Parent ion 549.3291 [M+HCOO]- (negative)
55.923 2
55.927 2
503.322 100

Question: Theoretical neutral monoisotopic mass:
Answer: 504.3312
Question: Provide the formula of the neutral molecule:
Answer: C27H44N4O5
Question: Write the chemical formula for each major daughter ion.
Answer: 503.322 C27H43N4O5-
Question: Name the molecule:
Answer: dihexa
Question: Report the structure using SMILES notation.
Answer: CCCCCC(=O)NC(Cc1ccc(O)cc1)C(=O)NC(C(=O)NCCCCCC(N)=O)C(C)CC
Question: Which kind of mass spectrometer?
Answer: Orbitrap ID-X
Question: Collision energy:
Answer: NCE 15
